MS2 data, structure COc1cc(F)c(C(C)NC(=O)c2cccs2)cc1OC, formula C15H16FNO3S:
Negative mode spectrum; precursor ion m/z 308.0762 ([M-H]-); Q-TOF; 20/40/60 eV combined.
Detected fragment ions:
strong (>30%): 82.996 [C4H3S-] 204.067 [C11H10NO3-]
medium (5-30%): 155.050 189.044 [C10H7NO3-] 224.075 308.077 [C15H15FNO3S-]
weak (<5%): 107.992 140.027 [C7H5FO2-] 288.071 [C15H14NO3S-]
Collision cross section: 173.1
